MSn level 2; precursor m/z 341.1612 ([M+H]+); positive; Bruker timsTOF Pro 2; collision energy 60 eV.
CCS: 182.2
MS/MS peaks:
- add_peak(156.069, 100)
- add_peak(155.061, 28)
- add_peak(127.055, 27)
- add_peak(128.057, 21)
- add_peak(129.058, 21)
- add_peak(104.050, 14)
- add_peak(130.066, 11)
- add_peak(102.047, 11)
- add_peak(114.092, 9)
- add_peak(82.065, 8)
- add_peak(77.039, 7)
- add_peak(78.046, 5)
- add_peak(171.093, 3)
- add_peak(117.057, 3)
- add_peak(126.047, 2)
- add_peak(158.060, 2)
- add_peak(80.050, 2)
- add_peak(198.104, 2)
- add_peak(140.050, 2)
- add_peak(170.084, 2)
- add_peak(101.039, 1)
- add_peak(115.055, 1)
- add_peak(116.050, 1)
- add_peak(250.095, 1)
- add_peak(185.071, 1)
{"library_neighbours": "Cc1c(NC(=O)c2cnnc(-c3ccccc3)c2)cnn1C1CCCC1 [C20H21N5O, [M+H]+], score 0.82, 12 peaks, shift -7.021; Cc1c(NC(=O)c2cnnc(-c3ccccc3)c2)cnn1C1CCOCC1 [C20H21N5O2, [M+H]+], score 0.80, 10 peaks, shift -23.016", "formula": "C18H20N4O3", "fragments": "156.069 C10H8N2+; 155.061 C10H7N2+; 128.057 C5H8N2O2+; 114.092 C6H12NO+; 82.065 C5H8N+", "rdbe": "11", "smiles": "COCC1(C(N)=O)CCCN1C(=O)c1cnnc(-c2ccccc2)c1"}
